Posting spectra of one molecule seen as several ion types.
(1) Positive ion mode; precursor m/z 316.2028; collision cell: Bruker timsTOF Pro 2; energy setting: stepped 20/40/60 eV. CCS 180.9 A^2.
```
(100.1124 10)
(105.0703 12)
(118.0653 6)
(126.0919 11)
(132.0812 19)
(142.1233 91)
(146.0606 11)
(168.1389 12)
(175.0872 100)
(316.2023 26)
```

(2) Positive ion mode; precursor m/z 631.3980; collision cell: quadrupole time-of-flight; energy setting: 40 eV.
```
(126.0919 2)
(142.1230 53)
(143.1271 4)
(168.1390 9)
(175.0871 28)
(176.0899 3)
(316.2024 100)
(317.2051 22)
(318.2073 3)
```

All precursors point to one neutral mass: 315.1955 from 316.2028 as [M+H]+; 315.1954 from 631.3980 as [2M+H]+.
FORMULA: C18H25N3O2
FRAGMENTS: from the [2M+H]+ precursor, 316.2024 C18H26N3O2+; 175.0871 C10H11N2O+; 168.1390 C10H18NO+; 142.1230 C8H16NO+
SMILES: CC(CC(=O)N1CCCCCC1)Nc1ccc2c(c1)C(=O)NC2
